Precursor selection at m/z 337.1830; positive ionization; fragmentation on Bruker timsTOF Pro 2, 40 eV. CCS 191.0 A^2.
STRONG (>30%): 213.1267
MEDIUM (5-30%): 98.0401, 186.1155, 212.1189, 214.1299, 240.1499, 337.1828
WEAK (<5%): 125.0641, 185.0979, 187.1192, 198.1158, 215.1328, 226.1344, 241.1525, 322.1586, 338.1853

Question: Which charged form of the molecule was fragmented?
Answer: [M+H]+
Question: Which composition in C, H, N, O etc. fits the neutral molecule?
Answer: C20H21FN4
Question: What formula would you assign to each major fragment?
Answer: 240.1499 C15H18N3+; 213.1267 C13H15N3+; 212.1189 C13H14N3+; 186.1155 C12H14N2+; 98.0401 C5H5FN+
Question: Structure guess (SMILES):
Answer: CC(Nc1ccc(-c2cn3c(n2)CCCC3)cc1)c1ccncc1F
